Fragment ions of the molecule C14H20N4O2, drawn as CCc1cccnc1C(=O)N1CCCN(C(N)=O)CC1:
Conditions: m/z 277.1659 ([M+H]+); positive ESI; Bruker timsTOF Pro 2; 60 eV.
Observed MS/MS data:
strong (> 30 %): 78.0341 [C5H4N+] 106.0657 [C7H8N+] | medium (5–30 %): 77.0387 [C6H5+] 79.0546 133.0770 [C8H9N2+] 161.1084 [C10H13N2+] 177.1032 [C10H13N2O+] | weak (≤ 5 %): 118.0663 [C8H8N+] 134.0620 [C8H8NO+] 147.0937 [C9H11N2+] 162.0796 [C9H10N2O+]
Ion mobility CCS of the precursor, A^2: 157.5
